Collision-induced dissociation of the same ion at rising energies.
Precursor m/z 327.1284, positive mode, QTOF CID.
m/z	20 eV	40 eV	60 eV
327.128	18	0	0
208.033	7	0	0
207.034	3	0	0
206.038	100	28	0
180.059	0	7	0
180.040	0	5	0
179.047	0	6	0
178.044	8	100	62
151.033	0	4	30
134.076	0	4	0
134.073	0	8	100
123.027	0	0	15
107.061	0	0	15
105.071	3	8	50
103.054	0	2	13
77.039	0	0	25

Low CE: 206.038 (C9H8N3OS+) most intense. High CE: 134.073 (C7H8N3+) most intense.
ADDUCT: [M+H]+
FRAGMENTS: 206.038 C9H8N3OS+, 178.044 C8H8N3S+, 151.033 C7H7N2S+, 134.073 C7H8N3+, 107.061 C6H7N2+, 105.071 C8H9+, 103.054 C8H7+, 77.039 C6H5+
FORMULA: C17H18N4OS
SMILES: Cc1cccc(CNC(=O)CSc2nnc(C)c(C)c2C#N)c1
